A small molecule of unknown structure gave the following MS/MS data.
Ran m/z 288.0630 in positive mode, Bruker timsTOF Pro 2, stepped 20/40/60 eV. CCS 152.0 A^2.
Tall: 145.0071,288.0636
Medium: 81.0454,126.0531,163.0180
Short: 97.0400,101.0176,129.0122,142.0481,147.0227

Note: [M+H]+ assumed; M = 288.0630 - 1.0073 = 287.0557 Da.
10 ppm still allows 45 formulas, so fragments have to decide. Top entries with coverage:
C8H12F3N3O3S +2.0 ppm, 100%
C10H13N3O5S -6.5 ppm, 100%
C8H7F2N7O3 -7.4 ppm, 100%
The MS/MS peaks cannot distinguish C8H12F3N3O3S from C10H13N3O5S. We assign C8H12F3N3O3S (+2.0 ppm error, RDBE 3).
Fragments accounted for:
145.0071 C4H5N2O2S+, loss of C4H8F3NO
142.0481 C4H7F3NO+, loss of C4H6N2O2S
126.0531 C4H7F3N+, loss of C4H6N2O3S
Candidate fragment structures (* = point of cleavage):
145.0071 *S(=O)(=O)c1cn(C)cn1
142.0481 *N(C)CC(O)C(F)(F)F
126.0531 *C(CN(*)C)C(F)(F)F
This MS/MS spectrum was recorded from CN(CC(O)C(F)(F)F)S(=O)(=O)c1cn(C)cn1, which has the formula C8H12F3N3O3S.
